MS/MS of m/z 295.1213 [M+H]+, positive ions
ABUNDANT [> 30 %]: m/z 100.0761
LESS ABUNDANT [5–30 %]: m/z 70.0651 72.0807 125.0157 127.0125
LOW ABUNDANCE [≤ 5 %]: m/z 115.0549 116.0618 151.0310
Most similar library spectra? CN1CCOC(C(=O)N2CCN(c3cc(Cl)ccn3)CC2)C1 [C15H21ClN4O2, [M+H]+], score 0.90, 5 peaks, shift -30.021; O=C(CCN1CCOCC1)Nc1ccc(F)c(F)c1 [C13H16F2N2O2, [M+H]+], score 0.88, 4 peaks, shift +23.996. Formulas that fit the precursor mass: C15H19ClN2O2 (+1.8 ppm), C10H19FN4O3S (-7.4 ppm), C16H22OS2 (+9.6 ppm), C18H15FN2O (-9.6 ppm), C12H23ClN2O2S (-9.7 ppm); 33 CHNOPSFCl formulas within 10 ppm. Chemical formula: C15H19ClN2O2. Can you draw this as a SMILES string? CN1CCOC(C(=O)N2CC(c3ccc(Cl)cc3)C2)C1. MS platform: Bruker timsTOF Pro 2. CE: 40 eV. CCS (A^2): 179.6.
